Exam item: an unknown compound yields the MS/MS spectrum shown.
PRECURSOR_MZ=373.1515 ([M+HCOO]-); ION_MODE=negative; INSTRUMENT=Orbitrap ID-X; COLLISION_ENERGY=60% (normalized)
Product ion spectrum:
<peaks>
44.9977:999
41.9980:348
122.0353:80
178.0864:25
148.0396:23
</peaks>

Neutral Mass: 328.1535
Precursor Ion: C18H21N4O5-
Fragments: 41.9980 CNO-
Diagnostic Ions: 41.9980 = cyanate
Formula: C17H20N4O3
Rdbe: 10
Groups: amide; benzene ring
Name: N-{2-[(4-isopropoxybenzoyl)amino]ethyl}-2-pyrazinecarboxamide
Smiles: CC(C)Oc1ccc(C(=O)NCCNC(=O)c2cnccn2)cc1
